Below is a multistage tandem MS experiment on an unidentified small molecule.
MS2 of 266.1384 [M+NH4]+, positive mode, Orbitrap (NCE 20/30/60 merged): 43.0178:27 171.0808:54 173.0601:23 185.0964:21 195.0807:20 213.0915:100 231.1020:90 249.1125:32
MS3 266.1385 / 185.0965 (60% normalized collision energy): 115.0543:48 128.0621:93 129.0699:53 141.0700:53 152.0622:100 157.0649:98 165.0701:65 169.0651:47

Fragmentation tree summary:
C14H20NO4+, minus CH7NO3 gives C13H13O+
1. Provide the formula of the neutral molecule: C14H16O4
2. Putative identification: 3-(4-Oxopentyl)-8-hydroxy-3,4-dihydro-1H-2-benzopyran-1-one
3. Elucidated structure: Oc1cccc2c1C(=O)OC(CCCC(C)=O)C2
4. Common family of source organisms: Trichocomaceae
